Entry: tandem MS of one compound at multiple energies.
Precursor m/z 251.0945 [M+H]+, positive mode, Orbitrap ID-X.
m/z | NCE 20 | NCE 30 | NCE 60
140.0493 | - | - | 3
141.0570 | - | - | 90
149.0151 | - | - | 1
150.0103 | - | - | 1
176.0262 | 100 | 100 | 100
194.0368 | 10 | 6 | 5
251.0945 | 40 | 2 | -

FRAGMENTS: 176.0262 C10H7ClN+, 141.0570 C10H7N+
FORMULA: C13H15ClN2O
SMILES: CC(O)CNCc1ccc(Cl)c2cccnc12
